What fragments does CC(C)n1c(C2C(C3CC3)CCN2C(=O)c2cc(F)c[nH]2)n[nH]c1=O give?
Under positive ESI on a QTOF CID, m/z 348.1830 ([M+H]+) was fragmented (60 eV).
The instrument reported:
# mass  INTENSITY  Ion
68.050  16  C4H6N+
69.058  9
77.039  5  C6H5+
79.054  6  C6H7+
81.070  16  C6H9+
82.066  5
84.025  4  C4H3FN+
86.035  16  C2H4N3O+
93.070  8  C7H9+
95.073  4
110.097  100  C7H12N+
112.020  12  C5H3FNO+
